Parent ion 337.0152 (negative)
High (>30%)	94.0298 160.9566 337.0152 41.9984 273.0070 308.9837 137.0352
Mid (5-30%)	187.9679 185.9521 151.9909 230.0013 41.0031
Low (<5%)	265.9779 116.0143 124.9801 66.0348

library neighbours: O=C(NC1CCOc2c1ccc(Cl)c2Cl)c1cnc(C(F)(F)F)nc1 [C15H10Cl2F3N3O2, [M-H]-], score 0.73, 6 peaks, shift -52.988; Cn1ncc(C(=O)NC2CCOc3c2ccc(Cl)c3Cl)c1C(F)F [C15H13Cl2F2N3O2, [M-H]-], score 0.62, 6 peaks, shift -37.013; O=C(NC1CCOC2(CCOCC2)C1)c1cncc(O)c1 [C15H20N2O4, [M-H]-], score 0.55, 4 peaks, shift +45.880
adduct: [M-H]-
candidate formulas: C15H12Cl2N2O3 (-0.1 ppm), C11H10ClF3N4OS (+2.6 ppm), C15H8F2O7 (-3.9 ppm); 65 CHNOPSFCl formulas within 5 ppm
formula: C15H12Cl2N2O3
precursor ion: C15H11Cl2N2O3-
smiles: O=C(NC1CCOc2c1ccc(Cl)c2Cl)c1cccc(=O)[nH]1
instrument: Orbitrap ID-X, MSn scans merged into one pseudo-MS2
collision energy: NCE 20/30/40/60 merged
